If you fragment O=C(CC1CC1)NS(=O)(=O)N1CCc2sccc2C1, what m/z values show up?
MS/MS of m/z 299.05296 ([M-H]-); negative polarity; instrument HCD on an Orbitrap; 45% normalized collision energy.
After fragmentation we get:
M/Z	abundance %
41.99806	45
61.97008	5
63.96190	2
77.96500	46
79.95686	12
79.98065	47
98.06059	100
217.01037	5
217.99436	3
